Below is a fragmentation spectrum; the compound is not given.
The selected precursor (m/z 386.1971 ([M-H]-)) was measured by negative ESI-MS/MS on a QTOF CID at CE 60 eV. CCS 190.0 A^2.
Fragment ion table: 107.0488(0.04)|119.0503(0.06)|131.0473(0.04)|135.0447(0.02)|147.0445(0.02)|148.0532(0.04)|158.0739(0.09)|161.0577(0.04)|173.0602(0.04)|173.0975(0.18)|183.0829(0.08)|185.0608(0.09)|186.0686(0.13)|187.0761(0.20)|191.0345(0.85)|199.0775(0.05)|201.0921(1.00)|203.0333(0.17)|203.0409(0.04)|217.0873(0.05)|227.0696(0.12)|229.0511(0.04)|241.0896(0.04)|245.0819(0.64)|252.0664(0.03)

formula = C22H29NO5
smiles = c1(OC)c(C)c2c(c(O)c1CC=C(C)CCC(=O)N1CCCCC1)C(=O)OC2
